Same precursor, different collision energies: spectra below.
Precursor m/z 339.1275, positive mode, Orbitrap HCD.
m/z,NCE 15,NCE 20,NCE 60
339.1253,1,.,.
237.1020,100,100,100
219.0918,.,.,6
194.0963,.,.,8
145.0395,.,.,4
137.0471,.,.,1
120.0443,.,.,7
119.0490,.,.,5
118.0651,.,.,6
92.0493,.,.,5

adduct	[M+H]+
fragments	237.1020 C15H13N2O+
formula	C18H18N4OS
smiles	CCNC(=S)Nn1c(-c2ccc(C)cc2)nc2ccccc2c1=O
